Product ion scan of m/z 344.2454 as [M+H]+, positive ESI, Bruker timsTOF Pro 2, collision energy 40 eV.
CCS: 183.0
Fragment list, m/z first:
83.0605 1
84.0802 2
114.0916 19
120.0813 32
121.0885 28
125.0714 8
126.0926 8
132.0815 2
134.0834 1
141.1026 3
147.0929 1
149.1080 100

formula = C19H29N5O
smiles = CCN1CCOC(CNC(C)c2cncc(C)c2)C1c1nccn1C
